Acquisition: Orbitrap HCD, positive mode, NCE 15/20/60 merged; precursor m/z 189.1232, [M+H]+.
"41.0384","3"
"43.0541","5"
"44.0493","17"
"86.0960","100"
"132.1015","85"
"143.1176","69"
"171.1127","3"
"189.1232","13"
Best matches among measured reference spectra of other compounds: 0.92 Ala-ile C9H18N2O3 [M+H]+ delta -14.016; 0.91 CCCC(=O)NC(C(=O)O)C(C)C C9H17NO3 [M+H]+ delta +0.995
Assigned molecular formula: C8H16N2O3
MS2 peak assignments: 143.1176 C7H15N2O+, 132.1015 C6H14NO2+, 86.0960 C5H12N+, 44.0493 C2H6N+, 43.0541 C3H7+
Ontology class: Organic acids and derivatives / Carboxylic acids and derivatives
Identify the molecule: Glycyl-L-leucine
Give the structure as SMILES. CC(C)CC(NC(=O)CN)C(=O)O
